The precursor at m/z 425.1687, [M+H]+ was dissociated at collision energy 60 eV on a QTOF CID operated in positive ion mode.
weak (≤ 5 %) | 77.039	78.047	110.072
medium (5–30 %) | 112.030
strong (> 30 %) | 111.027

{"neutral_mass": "424.1603", "precursor_ion": "C19H29N4O3S2+", "fragments": "111.027 C6H7S+", "formula": "C19H28N4O3S2", "groups": "amide; sulfone; tertiary amine; thiophene; pyrazole", "smiles": "Cc1cc(NC(=O)CN(Cc2ccc(C)s2)C(C)C)n(C2CCS(=O)(=O)C2)n1"}
